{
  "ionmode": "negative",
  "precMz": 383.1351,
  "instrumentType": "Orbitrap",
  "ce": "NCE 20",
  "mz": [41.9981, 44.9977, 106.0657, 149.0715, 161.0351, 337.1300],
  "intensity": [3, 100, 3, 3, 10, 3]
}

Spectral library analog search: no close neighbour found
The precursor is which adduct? [M+HCOO]-
What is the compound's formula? C18H18N4O3
Major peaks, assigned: 337.1300 C18H17N4O3-, 161.0351 C8H5N2O2-, 149.0715 C8H9N2O-
Structural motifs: urea, benzene ring, furan
Translate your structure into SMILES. Cc1cccc(NC(=O)NCCn2nc(-c3ccco3)ccc2=O)c1
